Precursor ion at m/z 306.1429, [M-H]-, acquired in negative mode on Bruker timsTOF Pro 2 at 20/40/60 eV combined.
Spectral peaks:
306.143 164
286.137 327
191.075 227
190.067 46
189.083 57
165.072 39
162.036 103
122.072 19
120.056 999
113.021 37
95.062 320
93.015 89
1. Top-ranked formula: C16H19F2N3O
2. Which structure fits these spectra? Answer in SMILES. CCCC(NC(=O)Cc1cc(C)[nH]n1)c1ccc(F)cc1F
3. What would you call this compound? N-[1-(2,4-difluorophenyl)butyl]-2-(5-methyl-1H-pyrazol-3-yl)acetamide
